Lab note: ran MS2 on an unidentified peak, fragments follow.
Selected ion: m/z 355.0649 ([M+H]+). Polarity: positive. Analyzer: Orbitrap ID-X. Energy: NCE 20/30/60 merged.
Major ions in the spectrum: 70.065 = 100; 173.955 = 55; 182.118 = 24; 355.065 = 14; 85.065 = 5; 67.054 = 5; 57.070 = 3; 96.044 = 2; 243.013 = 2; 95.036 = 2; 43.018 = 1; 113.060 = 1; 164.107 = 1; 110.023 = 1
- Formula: C15H19BrN2O3
- Please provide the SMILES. O=C(C1CCOCC1)N1CCC(Oc2ccncc2Br)C1
